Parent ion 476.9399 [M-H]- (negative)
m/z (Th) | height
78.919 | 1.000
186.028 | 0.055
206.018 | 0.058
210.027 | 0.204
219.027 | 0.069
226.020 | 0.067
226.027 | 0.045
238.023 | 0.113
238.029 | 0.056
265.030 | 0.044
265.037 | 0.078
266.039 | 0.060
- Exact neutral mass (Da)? 477.9478
- Molecular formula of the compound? C16H11BrClF3N4OS
- Label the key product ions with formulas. 238.023 C10H3F3N3O-, 78.919 Br-
- Proposed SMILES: O=c1c(Cl)c(NCCc2ccc(Br)s2)cnn1-c1ccc(C(F)(F)F)cn1
- Which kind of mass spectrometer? Bruker timsTOF Pro 2
- Which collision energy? 60 eV
- Collision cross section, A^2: 200.1
